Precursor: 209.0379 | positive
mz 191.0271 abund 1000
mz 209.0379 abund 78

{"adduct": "[M+H]+", "formula": "C9H8N2O2S", "fragments": "191.0271 C9H7N2OS+", "neutral_losses": "H2O (water) to 191.0271", "groups": "carboxylic acid; thiazole", "smiles": "Cc1nc(-c2c[nH]cc2C(=O)O)cs1", "instrument": "Orbitrap ID-X", "collision_energy": "NCE 20%"}
